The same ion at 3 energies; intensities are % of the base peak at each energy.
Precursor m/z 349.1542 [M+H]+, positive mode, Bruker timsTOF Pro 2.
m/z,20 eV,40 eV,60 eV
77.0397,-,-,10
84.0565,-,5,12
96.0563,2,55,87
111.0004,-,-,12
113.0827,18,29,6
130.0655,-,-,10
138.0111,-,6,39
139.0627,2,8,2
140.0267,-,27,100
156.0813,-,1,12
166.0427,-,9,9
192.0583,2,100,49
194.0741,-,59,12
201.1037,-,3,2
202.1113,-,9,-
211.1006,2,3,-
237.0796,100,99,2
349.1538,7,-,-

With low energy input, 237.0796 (C12H14ClN2O+) is the prominent product ion; with high energy input, 140.0267 (C7H7ClN+) is.
MS2 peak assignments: 237.0796 C12H14ClN2O+; 194.0741 C11H13ClN+; 192.0583 C11H11ClN+; 156.0813 C11H10N+; 140.0267 C7H7ClN+; 138.0111 C7H5ClN+; 130.0655 C9H8N+; 113.0827 C4H9N4+
Formula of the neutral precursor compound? C16H21ClN6O
Deduced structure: Cc1n[nH]c(CNC(=O)NCC2CCN(c3ccccc3Cl)C2)n1
